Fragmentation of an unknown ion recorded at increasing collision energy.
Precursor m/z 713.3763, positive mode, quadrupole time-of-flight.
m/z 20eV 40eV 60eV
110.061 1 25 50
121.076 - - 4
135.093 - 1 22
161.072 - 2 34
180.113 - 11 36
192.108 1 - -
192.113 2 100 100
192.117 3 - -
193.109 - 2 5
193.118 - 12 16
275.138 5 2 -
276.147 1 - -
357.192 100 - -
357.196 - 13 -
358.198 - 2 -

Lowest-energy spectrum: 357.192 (C19H25N4O3+) on top. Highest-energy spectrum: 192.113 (C10H14N3O+) on top.
Q: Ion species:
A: [2M+H]+
Q: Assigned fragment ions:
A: 357.192 C19H25N4O3+, 192.113 C10H14N3O+, 180.113 C9H14N3O+, 161.072 C9H9N2O+, 135.093 C8H11N2+, 110.061 C6H8NO+
Q: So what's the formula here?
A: C19H24N4O3
Q: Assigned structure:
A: Cc1ccc(OCC(=O)NCC2CC(=O)N(C)C2c2cnn(C)c2)cc1
